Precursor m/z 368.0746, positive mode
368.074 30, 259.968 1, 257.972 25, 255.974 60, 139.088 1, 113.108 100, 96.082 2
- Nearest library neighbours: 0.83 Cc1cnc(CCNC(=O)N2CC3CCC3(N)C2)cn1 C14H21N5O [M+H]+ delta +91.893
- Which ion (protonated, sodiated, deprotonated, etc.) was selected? [M+H]+
- Possible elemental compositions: C10H12F3N7O3S (-0.3 ppm), C15H15ClFN5OS (+0.9 ppm), C9H15Cl2F4N7 (-7.9 ppm), C16H18NO5PS (+8.2 ppm), C11H11FN9O3P (-9.1 ppm); 132 CHNOPSFCl formulas within 10 ppm
- Formula: C15H15ClFN5OS
- Annotate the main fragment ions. 255.974 C9H4ClFN3OS+; 113.108 C6H13N2+
- Ring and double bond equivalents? 10
- Functional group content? secondary amine, urea, benzene ring, piperidine, piperazine, aryl fluoride, aryl chloride
- Deduced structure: c1(NC(=O)N2CC3CCC2CN3)nnc(-c2c(F)cccc2Cl)s1
- MS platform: Bruker timsTOF Pro 2
- Which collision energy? 20 eV
- Collision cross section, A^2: 184.3
